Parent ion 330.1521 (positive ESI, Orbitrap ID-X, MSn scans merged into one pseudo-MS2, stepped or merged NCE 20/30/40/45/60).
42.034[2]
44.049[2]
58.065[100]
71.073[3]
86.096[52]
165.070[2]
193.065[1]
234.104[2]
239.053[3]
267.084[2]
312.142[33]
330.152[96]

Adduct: [M+H]+
Candidate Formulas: C19H23NO2S (-0.4 ppm), C14H26F3NS2 (-3.2 ppm), C13H26Cl2FN3O (+3.4 ppm); 21 CHNOPSFCl formulas within 5 ppm
Formula: C19H23NO2S
Fragments: 312.142 C19H22NOS+, 86.096 C5H12N+, 58.065 C3H8N+
Diagnostic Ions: 58.065 = dimethyliminium
Smiles: CN(C)CCCOc1ccc2c(c1)Sc1ccccc1CC2O
